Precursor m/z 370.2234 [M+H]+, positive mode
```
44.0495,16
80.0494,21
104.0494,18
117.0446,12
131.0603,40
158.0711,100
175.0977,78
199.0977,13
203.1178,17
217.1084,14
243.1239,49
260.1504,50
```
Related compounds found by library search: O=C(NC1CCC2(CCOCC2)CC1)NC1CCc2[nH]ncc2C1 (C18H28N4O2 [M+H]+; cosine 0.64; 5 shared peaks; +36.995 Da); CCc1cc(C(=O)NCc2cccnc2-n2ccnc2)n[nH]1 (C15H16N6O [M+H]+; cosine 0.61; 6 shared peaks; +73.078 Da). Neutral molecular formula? C20H27N5O2. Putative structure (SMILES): CC(CC(=O)NCc1cccnc1-n1ccnc1)NC(=O)C1CCCCC1. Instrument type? Orbitrap ID-X, MSn scans merged into one pseudo-MS2. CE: NCE 20/30/40/45/60 merged.
